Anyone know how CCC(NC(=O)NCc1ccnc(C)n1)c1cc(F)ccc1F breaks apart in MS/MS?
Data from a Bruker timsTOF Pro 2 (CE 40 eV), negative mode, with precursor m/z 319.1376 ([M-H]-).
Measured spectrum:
73.008, int 0.03
93.014, int 0.90
93.046, int 0.16
95.061, int 0.06
107.048, int 0.03
113.020, int 1.00
120.056, int 0.07
122.071, int 0.25
133.077, int 0.02
147.047, int 0.02
147.069, int 0.07
148.048, int 0.03
148.053, int 0.18
162.072, int 0.18
167.018, int 0.15
176.048, int 0.03
176.052, int 0.07
176.060, int 0.04
201.083, int 0.03
215.099, int 0.03
CCS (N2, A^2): 176.7
